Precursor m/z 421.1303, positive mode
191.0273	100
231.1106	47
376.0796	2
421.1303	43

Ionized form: [M+H]+. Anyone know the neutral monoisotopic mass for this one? 420.1232. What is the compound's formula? C20H19F3N4OS. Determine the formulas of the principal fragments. 231.1106 C11H14F3N2+, 191.0273 C9H7N2OS+. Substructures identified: amide; aniline nitrogen; thioether; benzene ring; piperazine; imidazole; trifluoromethyl. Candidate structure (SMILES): O=C(CSc1nc2ccccc2[nH]1)N1CCN(c2cccc(C(F)(F)F)c2)CC1. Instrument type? Orbitrap ID-X. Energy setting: NCE 20.
